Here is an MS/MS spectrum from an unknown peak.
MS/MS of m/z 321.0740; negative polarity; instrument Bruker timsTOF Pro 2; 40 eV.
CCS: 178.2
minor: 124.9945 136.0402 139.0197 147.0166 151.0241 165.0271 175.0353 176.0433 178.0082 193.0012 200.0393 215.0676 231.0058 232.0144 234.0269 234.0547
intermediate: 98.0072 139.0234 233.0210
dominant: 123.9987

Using [M-H]-, the arithmetic 321.0740 + 1.0073 gives 322.0813 Da for M.
85 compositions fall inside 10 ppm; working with C15H18N2O2S2 (+1.0 ppm; RDBE 8).
Annotated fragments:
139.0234 C7H7OS-, loss of C8H10N2OS
123.9987 C6H4OS-, loss of C9H13N2OS
98.0072 C4H4NS-, loss of C11H13NO2S
Candidate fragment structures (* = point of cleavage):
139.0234 *Oc1ccc(SC)cc1
123.9987 *Oc1ccc(S*)cc1
98.0072 *c1cnc(C)s1
This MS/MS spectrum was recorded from CSc1ccc(OC(C)C(=O)NCc2cnc(C)s2)cc1, which has the formula C15H18N2O2S2.
